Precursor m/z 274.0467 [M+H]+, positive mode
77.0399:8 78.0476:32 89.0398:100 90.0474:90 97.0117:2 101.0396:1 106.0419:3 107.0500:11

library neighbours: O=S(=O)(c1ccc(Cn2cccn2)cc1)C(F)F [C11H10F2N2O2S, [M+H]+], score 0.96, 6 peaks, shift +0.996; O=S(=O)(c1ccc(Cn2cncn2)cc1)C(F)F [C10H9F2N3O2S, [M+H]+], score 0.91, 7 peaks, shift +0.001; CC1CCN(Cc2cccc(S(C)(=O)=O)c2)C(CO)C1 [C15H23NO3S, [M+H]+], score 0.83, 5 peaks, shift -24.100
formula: C10H9F2N3O2S
smiles: O=S(=O)(c1ccc(Cn2ccnn2)cc1)C(F)F
instrument: Bruker timsTOF Pro 2
collision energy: 60 eV
